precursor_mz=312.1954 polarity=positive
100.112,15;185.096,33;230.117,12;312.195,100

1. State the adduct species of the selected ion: [M+H]+
2. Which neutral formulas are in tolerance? C20H25NO2 (-1.3 ppm), C11H27FN5O2P (-1.7 ppm), C13H22FN7O (+3.7 ppm), C17H26FNO3 (-5.0 ppm); 12 CHNOPSFCl formulas within 5 ppm
3. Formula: C20H25NO2
4. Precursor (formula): C20H26NO2+
5. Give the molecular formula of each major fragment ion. 230.117 C14H16NO2+, 185.096 C13H13O+, 100.112 C6H14N+
6. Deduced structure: COc1ccc2cc(C(C)C(=O)NC3CCCCC3)ccc2c1
7. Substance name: N-cyclohexyl-2-(6-methoxy-2-naphthyl)propanamide
8. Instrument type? Orbitrap ID-X
9. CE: NCE 20
